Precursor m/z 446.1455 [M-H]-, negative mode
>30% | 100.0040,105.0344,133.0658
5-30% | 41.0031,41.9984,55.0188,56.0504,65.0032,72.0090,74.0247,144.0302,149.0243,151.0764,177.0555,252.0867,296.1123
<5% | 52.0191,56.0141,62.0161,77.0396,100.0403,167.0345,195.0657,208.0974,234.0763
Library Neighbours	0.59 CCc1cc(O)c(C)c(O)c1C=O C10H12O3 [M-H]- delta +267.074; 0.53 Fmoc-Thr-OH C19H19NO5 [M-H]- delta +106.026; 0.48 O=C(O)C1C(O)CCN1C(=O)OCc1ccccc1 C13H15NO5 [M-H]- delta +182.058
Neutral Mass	447.1529
Formula	C22H25NO9
Precursor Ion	C22H24NO9-
Diagnostic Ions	41.9984 = cyanate
Rdbe	11
Groups	carboxylic acid, ester, amide, phenol, alcohol, benzene ring
Smiles	Cc1cc(OC(=O)c2c(C)c(C)c(O)c(C)c2O)cc(O)c1C(=O)NC(C(=O)O)C(C)O
Instrument	Orbitrap ID-X, MSn scans merged into one pseudo-MS2
Collision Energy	merged NCE 15/20/30/40/60
